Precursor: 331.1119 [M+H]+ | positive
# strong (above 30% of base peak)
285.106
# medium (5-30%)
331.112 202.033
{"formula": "C17H18N2O3S", "fragments": "285.106 C16H17N2OS+, 202.033 C11H8NOS+", "rdbe": "10", "groups": "carboxylic acid, amide, benzene ring, thiazole", "smiles": "Cc1ccccc1-c1nc(C(=O)NC2(C(=O)O)CCCC2)cs1", "instrument": "Bruker timsTOF Pro 2", "collision_energy": "20 eV", "ccs": "180.2"}
